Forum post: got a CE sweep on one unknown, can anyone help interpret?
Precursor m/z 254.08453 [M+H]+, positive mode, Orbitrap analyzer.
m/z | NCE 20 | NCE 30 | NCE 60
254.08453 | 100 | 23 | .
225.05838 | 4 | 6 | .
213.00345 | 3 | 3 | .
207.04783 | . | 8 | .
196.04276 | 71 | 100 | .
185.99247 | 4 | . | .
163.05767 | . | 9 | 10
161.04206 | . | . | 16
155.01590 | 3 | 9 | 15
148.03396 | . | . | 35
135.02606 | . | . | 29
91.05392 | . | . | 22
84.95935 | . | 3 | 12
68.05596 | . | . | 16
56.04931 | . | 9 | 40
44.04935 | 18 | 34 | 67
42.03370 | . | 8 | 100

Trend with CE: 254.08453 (C12H16NO3S+) dominant early, 42.03370 (C2H4N+) dominant late.
Exercise: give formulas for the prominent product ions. 196.04276 C9H10NO2S+, 163.05767 C10H11S+, 161.04206 C10H9S+, 155.01590 C7H7O2S+, 148.03396 C9H8S+, 135.02606 C8H7S+, 91.05392 C7H7+, 56.04931 C3H6N+. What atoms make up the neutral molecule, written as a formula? C12H15NO3S. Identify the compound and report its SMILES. O=C(O)c1cc2c(s1)CCOC21CCNCC1.
